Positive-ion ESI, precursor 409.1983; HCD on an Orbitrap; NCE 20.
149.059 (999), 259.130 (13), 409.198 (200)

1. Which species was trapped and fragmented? [M+H]+
2. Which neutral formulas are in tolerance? C21H24N6O3 (+0.1 ppm), C14H29F4N4O3P (-0.8 ppm), C17H32ClF3O5 (+4.9 ppm); 54 CHNOPSFCl formulas within 5 ppm
3. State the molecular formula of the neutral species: C21H24N6O3
4. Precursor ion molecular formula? C21H25N6O3+
5. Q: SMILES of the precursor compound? COc1cc(C(=O)N2CCN(C(=O)c3nc4nc(C)cc(C)n4n3)CC2)ccc1C
